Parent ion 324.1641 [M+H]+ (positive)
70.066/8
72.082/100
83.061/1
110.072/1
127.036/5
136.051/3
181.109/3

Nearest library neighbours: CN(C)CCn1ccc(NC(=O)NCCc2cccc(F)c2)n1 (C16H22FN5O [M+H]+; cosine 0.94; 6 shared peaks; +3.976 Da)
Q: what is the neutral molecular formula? C15H19F2N5O
Parent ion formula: C15H20F2N5O+
Fragment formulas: 127.036 C7H5F2+; 72.082 C4H10N+; 70.066 C4H8N+
Propose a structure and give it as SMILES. CN(C)CCn1cc(NC(=O)NCc2cc(F)ccc2F)cn1
Name: 1-[(2,5-difluorophenyl)methyl]-3-{1-[2-(dimethylamino)ethyl]-1H-pyrazol-4-yl}urea
Which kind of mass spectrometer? Bruker timsTOF Pro 2
Energy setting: 40 eV
CCS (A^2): 184.8
